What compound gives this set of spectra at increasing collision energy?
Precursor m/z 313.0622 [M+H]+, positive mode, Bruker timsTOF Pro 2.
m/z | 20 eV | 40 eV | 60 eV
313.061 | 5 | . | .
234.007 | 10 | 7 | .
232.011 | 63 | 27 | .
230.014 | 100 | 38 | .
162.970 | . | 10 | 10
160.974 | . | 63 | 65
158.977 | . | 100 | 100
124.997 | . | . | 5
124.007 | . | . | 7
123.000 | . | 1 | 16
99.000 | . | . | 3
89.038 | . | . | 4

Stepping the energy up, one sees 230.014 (C10H10Cl2NO+) lose its lead to 158.977 (C7H5Cl2+).
Question: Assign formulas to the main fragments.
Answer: 230.014 C10H10Cl2NO+; 158.977 C7H5Cl2+; 123.000 C7H4Cl+
Question: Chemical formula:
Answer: C13H14Cl2N4O
Question: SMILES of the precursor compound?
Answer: Cc1nncn1CCNC(=O)Cc1cc(Cl)ccc1Cl
